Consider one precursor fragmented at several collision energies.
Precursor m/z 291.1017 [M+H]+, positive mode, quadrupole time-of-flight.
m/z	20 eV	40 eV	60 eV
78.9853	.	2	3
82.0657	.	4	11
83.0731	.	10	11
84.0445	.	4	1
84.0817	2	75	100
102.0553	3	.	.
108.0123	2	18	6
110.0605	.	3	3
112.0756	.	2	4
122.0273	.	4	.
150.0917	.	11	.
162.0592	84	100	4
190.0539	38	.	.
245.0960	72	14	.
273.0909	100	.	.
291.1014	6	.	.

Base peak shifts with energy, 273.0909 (C11H17N2O4S+) first, then 84.0817 (C5H10N+) at the top of the ramp.
- Top-ranked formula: C11H18N2O5S
- What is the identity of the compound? 1-(1-methanesulfonylpiperidine-3-amido)cyclopropane-1-carboxylic acid
- Any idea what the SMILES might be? N1(S(C)(=O)=O)CCCC(C(=O)NC2(C(=O)O)CC2)C1
